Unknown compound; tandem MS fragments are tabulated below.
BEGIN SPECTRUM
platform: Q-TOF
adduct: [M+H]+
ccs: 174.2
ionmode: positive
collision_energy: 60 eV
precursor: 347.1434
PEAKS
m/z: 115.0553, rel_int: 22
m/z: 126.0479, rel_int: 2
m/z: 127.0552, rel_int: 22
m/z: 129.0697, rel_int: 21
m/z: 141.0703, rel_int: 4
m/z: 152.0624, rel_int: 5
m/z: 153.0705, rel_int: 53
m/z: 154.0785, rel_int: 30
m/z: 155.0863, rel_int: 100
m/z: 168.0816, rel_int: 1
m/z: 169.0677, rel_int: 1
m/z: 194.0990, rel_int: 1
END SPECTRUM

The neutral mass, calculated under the [M+H]+ assumption, is 347.1434 - 1.0073 = 346.1361 Da.
Formula: C18H22N2O3S, +2.9 ppm, RDBE 9 (one of 79 candidates at 10 ppm).
The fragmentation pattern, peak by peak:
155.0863 C12H11+, loss of C6H12N2O3S
154.0785 C12H10+, loss of C6H13N2O3S
153.0705 C12H9+, loss of C6H14N2O3S
129.0697 C10H9+, loss of C8H14N2O3S
127.0552 C10H7+, loss of C8H16N2O3S
Annotation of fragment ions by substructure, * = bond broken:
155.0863 *CCc1cccc2ccccc12
154.0785 *CCc1cccc2ccccc12
153.0705 *CCc1cccc2ccccc12
129.0697 *c1cccc2ccccc12
The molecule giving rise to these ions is c1cc(CCN(C)C(=O)NC2CCS(=O)(=O)C2)c2ccccc2c1 (C18H22N2O3S).
